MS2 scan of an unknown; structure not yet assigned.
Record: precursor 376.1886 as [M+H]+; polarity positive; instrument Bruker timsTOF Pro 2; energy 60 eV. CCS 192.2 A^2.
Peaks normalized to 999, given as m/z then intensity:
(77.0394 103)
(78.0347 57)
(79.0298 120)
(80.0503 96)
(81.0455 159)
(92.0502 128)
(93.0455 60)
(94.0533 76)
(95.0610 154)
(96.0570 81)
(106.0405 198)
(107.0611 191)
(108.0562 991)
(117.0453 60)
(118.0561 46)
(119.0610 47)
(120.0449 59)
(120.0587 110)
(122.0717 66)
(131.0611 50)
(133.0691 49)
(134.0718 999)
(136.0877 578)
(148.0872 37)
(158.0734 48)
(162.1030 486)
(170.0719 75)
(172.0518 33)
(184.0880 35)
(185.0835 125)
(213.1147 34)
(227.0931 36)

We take [M+H]+, so the intact neutral weighs 376.1886 - 1.0073 = 375.1813 Da.
Formula: C20H21N7O, +1.5 ppm, RDBE 14 (one of 65 candidates at 10 ppm).
Annotated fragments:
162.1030 C9H12N3+, loss of C11H10N4O
136.0877 C7H10N3+, loss of C13H12N4O
134.0718 C7H8N3+, loss of C13H14N4O
108.0562 C5H6N3+, loss of C15H16N4O
107.0611 C6H7N2+, loss of C14H15N5O
106.0405 C5H4N3+, loss of C15H18N4O
81.0455 C4H5N2+, loss of C16H17N5O
The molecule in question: N-phenyl-6-[4-(pyridazin-3-yl)-1,4-diazepan-1-yl]pyridazine-3-carboxamide (C20H21N7O), SMILES c1ccc(NC(=O)c2ccc(N3CCCN(c4cccnn4)CC3)nn2)cc1.
